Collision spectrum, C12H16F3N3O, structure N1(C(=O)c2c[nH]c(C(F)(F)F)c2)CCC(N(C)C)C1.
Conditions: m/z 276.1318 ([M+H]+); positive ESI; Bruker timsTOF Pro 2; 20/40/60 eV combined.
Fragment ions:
87.0921(0.06) [C4H11N2+]
114.0154(0.21) [C5H2F2N+]
115.1236(0.11) [C6H15N2+]
142.0104(0.95) [C6H2F2NO+]
162.0169(1.00) [C6H3F3NO+]
231.0748(0.76) [C10H10F3N2O+]
248.1015(0.17) [C10H13F3N3O+]
276.1322(0.82) [C12H17F3N3O+]
